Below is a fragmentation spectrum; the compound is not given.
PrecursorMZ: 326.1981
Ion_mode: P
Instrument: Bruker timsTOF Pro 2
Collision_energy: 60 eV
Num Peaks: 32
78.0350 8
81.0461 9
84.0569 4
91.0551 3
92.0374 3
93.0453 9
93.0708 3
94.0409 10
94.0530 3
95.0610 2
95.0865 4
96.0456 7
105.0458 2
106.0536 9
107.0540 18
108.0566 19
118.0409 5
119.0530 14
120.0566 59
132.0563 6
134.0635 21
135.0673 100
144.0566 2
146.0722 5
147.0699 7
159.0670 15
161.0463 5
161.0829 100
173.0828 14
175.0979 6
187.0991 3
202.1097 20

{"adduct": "[M+H]+", "precursor_ion": "C18H24N5O+", "fragments": "161.0829 C8H9N4+, 135.0673 C6H7N4+, 120.0566 C6H6N3+", "formula": "C18H23N5O", "smiles": "c1cn2nc(NC3CCN(C(=O)C(C4CC4)C4CC4)C3)ccc2n1"}
